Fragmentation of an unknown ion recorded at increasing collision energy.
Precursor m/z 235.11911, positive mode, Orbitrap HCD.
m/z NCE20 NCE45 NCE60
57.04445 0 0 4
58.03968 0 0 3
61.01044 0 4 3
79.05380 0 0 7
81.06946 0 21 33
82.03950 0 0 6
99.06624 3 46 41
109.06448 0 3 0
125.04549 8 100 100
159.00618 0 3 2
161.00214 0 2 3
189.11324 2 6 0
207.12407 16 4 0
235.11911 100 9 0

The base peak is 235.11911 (C11H15N4O2+) when the collision energy is low and 125.04549 (C4H5N4O+) when it is high.
Q: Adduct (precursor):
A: [M+H-H2O]+
Q: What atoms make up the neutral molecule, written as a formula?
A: C11H16N4O3
Q: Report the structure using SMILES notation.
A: C1CCC(C(=O)Nc2n[nH]c(C)n2)CC1C(=O)O
